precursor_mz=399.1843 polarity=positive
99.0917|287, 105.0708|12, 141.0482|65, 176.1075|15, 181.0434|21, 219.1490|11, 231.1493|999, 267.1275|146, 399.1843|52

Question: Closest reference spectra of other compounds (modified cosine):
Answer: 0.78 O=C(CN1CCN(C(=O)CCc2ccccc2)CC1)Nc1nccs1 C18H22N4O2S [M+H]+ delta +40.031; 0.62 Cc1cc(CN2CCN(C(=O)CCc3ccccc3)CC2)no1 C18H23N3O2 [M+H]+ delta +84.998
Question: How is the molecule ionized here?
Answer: [M+H]+
Question: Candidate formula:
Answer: C21H26N4O2S
Question: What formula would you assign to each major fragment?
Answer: 267.1275 C12H19N4OS+; 231.1493 C14H19N2O+; 141.0482 C6H9N2S+; 99.0917 C5H11N2+
Question: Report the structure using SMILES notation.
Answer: C1CN(CC(=O)Nc2nc3c(s2)CCC3)CCN1C(=O)Cc1ccc(C)cc1
Question: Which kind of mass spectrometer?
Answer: Orbitrap ID-X
Question: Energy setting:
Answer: NCE 30%
